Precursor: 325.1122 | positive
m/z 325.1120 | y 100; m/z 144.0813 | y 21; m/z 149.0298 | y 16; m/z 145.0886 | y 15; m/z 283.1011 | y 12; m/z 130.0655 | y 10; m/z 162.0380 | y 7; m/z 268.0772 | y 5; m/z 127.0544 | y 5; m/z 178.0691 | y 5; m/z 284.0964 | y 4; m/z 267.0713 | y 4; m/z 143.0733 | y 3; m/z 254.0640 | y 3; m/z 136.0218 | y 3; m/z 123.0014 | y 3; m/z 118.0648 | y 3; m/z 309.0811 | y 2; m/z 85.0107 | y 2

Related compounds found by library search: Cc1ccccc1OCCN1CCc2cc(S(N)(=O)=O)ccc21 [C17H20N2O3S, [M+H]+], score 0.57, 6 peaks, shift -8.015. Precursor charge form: [M+H]+. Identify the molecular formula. C17H16N4OS. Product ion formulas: 283.1011 C15H15N4S+; 267.0713 C14H11N4S+. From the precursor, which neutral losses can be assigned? C2H2O (ketene) to 283.1011. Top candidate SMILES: CCc1sc(-c2cnccn2)nc1-c1ccc(NC(C)=O)cc1. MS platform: Bruker timsTOF Pro 2. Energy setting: 20/40/60 eV combined. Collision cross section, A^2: 180.3.
